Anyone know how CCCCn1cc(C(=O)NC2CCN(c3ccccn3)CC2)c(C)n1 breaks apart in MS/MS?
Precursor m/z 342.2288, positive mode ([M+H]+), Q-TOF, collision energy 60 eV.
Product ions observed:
78.0346, 3%
82.0295, 3%
107.0609, 7%
109.0403, 100%
165.1028, 6%
Ion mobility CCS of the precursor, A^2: 191.9
